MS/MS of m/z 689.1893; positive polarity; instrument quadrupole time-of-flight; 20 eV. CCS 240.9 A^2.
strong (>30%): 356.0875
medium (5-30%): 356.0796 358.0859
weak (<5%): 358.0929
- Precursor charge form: [2M+Na]+
- Exact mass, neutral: 333.0993
- Chemical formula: C15H16ClN5O2
